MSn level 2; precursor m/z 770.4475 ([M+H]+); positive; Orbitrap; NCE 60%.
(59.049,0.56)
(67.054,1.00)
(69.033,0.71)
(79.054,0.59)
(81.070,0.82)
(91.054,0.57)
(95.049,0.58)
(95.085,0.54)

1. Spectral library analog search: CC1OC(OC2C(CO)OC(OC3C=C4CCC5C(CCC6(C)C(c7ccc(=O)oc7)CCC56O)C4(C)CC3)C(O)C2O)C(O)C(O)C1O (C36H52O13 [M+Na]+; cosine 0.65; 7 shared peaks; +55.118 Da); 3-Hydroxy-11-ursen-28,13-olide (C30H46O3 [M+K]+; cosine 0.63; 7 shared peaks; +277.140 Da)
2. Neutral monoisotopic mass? 769.4401
3. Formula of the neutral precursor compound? C43H63NO11
4. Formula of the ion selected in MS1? C43H64NO11+
5. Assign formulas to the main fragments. 81.070 C6H9+, 69.033 C4H5O+, 67.054 C5H7+
6. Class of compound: Milbemycins
7. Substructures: lactone, alcohol, methoxy
8. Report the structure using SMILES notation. C12CC=C(C)C(OC3CC(OC)C(O)C(C)O3)C(C)C=CC=C3COC4C(=NO)C(C)=CC(C(=O)OC(C1)CC1(CCC(C)C(C5CCCCC5)O1)O2)C34O
9. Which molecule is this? selamectin
